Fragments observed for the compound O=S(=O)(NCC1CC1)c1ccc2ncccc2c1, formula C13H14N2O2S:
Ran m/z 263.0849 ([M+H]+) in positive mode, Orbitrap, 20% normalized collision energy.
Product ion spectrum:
large:
263.0849 [C13H15N2O2S+]
medium:
209.0380 [C9H9N2O2S+]
small:
70.0649 [C4H8N+]	146.0598	194.0270 [C9H8NO2S+]
